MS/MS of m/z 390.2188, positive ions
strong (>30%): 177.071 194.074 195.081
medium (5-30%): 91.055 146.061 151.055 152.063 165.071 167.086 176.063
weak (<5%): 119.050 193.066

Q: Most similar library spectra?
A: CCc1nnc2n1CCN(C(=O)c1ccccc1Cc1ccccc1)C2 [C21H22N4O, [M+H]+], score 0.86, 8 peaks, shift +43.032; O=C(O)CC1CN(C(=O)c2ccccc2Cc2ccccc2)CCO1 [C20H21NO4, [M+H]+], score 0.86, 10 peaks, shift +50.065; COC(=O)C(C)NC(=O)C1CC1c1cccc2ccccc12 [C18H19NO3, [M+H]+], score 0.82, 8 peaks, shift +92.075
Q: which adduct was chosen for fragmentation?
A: [M+H]+
Q: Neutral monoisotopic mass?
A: 389.2103
Q: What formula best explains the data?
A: C24H27N3O2
Q: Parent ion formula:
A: C24H28N3O2+
Q: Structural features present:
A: amide, alcohol, benzene ring, piperidine, pyrazole
Q: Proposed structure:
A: O=C(c1ccccc1Cc1ccccc1)N1CCC(c2ccnn2CCO)CC1
Q: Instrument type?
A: Bruker timsTOF Pro 2
Q: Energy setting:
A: 60 eV
Q: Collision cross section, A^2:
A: 196.6
